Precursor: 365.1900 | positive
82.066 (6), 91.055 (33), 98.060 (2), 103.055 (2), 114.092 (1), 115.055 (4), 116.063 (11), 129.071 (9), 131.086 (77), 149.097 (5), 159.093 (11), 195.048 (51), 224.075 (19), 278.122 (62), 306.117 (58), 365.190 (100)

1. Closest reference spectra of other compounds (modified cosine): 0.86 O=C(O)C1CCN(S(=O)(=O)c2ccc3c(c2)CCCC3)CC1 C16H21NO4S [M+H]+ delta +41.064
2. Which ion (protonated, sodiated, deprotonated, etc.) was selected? [M+H]+
3. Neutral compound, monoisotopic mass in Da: 364.1821
4. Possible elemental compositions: C19H28N2O3S (+1.8 ppm), C16H27ClF2N4O (-3.9 ppm), C19H25FN2O4 (+7.9 ppm); 57 CHNOPSFCl formulas within 10 ppm
5. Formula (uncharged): C19H28N2O3S
6. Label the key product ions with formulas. 306.117 C16H20NO3S+; 278.122 C15H20NO2S+; 131.086 C10H11+
7. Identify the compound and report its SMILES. CCCNC(=O)C1CCN(S(=O)(=O)c2ccc3c(c2)CCCC3)CC1
8. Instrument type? Bruker timsTOF Pro 2
9. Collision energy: 20/40/60 eV combined
10. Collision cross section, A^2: 188.6
